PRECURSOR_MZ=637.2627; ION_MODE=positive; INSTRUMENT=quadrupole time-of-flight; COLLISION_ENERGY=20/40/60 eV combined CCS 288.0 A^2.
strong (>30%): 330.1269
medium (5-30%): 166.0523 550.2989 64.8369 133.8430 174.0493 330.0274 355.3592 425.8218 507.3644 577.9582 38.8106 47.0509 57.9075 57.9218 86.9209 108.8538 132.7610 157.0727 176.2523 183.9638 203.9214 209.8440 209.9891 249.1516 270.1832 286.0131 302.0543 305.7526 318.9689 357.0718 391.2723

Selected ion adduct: [2M+Na]+
Anyone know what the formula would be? C15H21N3O2S
Any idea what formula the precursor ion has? C30H42N6NaO4S2+
Annotated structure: c1cc(CNC(=O)N2CCCC(C)(OC)CC2)sc1C#N
